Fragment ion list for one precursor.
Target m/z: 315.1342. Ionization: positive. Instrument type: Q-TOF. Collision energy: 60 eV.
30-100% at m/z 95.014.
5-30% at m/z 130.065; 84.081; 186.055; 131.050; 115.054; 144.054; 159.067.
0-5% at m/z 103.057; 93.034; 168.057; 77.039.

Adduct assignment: [M+H]+. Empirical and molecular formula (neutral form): C17H18N2O4. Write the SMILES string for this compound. O=C(OCC1CCCN1)c1cccc(NC(=O)c2ccco2)c1.
